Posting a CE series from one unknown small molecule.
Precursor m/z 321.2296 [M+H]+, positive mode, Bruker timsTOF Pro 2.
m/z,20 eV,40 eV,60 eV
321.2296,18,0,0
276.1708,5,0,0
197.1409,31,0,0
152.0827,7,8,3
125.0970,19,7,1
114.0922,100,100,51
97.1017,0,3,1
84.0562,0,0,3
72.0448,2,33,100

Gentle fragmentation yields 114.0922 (C6H12NO+) as the main ion, while stronger fragmentation makes 72.0448 (C3H6NO+) the main ion.
Question: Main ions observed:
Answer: 197.1409 C9H17N4O+; 125.0970 C8H13O+; 114.0922 C6H12NO+; 72.0448 C3H6NO+
Question: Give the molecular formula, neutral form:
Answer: C17H28N4O2
Question: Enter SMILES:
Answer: CN(C)C(=O)CCCn1ccc(NC(=O)C2C(C)(C)C2(C)C)n1
